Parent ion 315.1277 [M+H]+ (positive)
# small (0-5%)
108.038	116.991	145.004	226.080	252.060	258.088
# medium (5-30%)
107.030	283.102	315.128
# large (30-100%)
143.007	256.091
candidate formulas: C15H20ClFN2O2 (+2.2 ppm), C9H15FN10S (+5.8 ppm), C17H19N2O2P (+6.4 ppm), C10H23ClN4O3S (+7.9 ppm); 44 CHNOPSFCl formulas within 10 ppm
formula: C15H20ClFN2O2
fragments: 283.102 C14H17ClFN2O+; 256.091 C13H16ClFNO+; 143.007 C7H5ClF+; 108.038 C7H5F+; 107.030 C7H4F+
neutral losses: CH4O (methanol) to 283.102
smiles: CNC(=O)C1(COC)CCCN1Cc1ccc(F)c(Cl)c1
instrument: Bruker timsTOF Pro 2
collision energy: 20/40/60 eV combined
ccs: 172.1
